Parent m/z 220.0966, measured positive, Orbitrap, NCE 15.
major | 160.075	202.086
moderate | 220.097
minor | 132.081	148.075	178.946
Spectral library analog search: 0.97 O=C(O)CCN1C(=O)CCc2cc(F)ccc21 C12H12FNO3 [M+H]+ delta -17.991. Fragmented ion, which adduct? [M+H]+. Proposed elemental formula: C12H13NO3. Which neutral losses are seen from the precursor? H2O (water) to 202.086; C2H4O2 (acetic acid) to 160.075. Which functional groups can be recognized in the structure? carboxylic acid; lactam; benzene ring. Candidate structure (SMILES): O=C(O)CCN1C(=O)CCc2ccccc21.
